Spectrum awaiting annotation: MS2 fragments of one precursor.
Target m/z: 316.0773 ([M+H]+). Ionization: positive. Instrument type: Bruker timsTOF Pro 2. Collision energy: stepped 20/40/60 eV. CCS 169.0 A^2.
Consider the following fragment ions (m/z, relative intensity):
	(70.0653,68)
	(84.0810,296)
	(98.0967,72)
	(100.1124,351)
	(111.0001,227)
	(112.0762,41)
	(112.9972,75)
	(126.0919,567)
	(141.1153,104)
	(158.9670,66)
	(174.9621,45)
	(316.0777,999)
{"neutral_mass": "315.0696", "formula": "C14H18ClNO3S", "groups": "amide; benzene ring; piperidine; aryl chloride", "name": "2-(3-chlorobenzenesulfonyl)-1-(3-methylpiperidin-1-yl)ethan-1-one", "smiles": "CC1CCCN(C(=O)CS(=O)(=O)c2cccc(Cl)c2)C1"}
